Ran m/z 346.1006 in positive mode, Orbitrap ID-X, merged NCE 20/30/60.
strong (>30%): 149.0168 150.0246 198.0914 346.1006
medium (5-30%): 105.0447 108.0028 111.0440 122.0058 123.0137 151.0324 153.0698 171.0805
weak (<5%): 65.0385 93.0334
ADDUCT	[M+H]+
FORMULA	C20H15N3OS
GROUPS	aniline nitrogen, benzene ring, thiazole
SMILES	C(=NNc1nc2ccccc2s1)c1cccc(Oc2ccccc2)c1
